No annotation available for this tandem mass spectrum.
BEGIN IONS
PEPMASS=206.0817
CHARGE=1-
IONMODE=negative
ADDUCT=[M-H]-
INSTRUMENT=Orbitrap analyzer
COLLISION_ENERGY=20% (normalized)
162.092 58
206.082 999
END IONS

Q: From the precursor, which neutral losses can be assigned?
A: CO2 (carbon dioxide) to 162.092
Q: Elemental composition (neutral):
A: C11H13NO3
Q: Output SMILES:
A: COc1ccc2c(c1)NC(C(=O)O)CC2
